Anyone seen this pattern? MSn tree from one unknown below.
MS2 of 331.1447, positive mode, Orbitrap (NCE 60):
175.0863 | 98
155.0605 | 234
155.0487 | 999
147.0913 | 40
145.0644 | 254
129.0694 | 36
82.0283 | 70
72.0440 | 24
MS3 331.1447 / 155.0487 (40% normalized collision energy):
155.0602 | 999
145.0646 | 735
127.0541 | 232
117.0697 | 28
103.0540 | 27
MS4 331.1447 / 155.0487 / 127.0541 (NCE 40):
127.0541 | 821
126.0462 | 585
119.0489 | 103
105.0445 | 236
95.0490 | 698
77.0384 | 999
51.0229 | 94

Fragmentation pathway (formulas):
C21H19N2O2+, minus C10H12N2O gives C11H7O+, minus CO gives C10H7+
adduct: [M+H]+
formula: C21H18N2O2
smiles: CN1C(=O)CCc2cc(NC(=O)c3cccc4ccccc34)ccc21
